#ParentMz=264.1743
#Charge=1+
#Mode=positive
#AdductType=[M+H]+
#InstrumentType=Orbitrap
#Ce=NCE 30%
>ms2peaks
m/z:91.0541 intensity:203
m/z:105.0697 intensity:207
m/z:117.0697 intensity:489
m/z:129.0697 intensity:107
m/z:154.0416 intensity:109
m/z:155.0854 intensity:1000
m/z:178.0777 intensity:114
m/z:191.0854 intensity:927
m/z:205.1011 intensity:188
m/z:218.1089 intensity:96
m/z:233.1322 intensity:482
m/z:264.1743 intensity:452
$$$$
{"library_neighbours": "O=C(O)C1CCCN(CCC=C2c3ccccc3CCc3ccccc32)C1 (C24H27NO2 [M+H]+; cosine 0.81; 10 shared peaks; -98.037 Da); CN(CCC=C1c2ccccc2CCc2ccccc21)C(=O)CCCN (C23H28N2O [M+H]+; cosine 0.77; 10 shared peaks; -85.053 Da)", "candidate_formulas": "C9H19F2N7 (+0.1 ppm), C11H25N3O2S (+1.0 ppm), C19H21N (-1.4 ppm)", "formula": "C19H21N", "precursor_ion": "C19H22N+", "fragments": "191.0854 C15H11+, 155.0854 C12H11+, 117.0697 C9H9+", "class": "Benzenoids > Dibenzocycloheptenes", "smiles": "CNCCCC1c2ccccc2C=Cc2ccccc21", "name": "protriptyline"}
